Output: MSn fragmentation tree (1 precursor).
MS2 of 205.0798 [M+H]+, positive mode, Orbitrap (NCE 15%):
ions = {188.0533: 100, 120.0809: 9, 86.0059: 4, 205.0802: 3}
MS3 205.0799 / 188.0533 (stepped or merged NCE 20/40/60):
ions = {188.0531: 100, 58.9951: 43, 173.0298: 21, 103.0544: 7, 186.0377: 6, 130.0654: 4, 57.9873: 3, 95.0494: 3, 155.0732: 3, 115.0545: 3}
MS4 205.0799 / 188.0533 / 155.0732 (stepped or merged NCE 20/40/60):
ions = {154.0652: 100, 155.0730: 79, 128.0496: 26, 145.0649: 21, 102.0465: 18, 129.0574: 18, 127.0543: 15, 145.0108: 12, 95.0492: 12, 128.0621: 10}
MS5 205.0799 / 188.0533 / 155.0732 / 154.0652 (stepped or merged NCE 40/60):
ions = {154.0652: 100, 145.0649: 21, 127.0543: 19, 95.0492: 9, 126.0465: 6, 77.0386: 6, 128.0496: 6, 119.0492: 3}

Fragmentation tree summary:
C11H13N2S+, minus H3N gives C11H10NS+, minus HS gives C11H9N+, minus H gives C11H8N+
- Best-fit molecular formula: C11H12N2S
- Structure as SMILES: NC(Cc1ccccc1)c1nccs1
- What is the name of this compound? (S)-2-phenyl-1-(thiazol-2-yl)ethanamine
